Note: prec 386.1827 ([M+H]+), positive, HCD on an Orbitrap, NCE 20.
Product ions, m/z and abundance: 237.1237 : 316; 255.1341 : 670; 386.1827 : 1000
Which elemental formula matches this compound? C19H23N5O4. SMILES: COCCn1nc(C(=O)N2CC(=O)Nc3cnccc32)c2c1C(C)OC(C)C2.
